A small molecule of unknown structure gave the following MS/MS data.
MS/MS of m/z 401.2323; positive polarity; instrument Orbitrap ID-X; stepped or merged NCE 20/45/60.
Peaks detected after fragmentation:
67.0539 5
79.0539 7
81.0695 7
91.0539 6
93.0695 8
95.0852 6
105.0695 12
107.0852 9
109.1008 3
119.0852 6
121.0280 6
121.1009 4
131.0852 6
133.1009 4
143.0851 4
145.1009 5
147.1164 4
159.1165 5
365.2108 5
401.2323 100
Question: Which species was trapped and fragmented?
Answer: [M+H]+
Question: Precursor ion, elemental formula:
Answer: C24H33O5+
Question: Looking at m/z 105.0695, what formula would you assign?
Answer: C8H9+
Question: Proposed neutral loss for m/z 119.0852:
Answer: C15H22O5
Question: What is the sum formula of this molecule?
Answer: C24H32O5
Question: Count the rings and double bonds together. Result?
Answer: 9
Question: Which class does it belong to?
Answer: Lipids and lipid-like molecules / Steroids and steroid derivatives
Question: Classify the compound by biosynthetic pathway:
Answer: Terpenoids / Steroids
Question: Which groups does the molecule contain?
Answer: alcohol, epoxide, steroid-type tetracycle
Question: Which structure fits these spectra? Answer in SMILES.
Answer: CC12CCC(O)CC1CCC1C2CCC2(C)C(c3ccc(=O)oc3)C(O)C3OC132
Question: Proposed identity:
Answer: Desacetylcinobufagin
